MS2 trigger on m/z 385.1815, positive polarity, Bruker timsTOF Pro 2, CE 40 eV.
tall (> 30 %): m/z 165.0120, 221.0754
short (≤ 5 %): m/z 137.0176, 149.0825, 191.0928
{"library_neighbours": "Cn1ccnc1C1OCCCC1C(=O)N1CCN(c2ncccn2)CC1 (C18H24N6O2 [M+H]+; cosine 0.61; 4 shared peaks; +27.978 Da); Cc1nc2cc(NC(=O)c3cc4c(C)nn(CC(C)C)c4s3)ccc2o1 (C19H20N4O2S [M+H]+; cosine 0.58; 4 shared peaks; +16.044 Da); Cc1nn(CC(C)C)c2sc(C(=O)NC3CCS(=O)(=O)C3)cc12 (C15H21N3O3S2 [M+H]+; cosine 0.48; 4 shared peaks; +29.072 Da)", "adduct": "[M+H]+", "formula": "C19H24N6OS", "rdbe": "11", "smiles": "Cc1nn(CC(C)C)c2sc(C(=O)N3CCN(c4ncccn4)CC3)cc12", "name": "2-{4-[3-methyl-1-(2-methylpropyl)-1H-thieno[2,3-c]pyrazole-5-carbonyl]piperazin-1-yl}pyrimidine"}
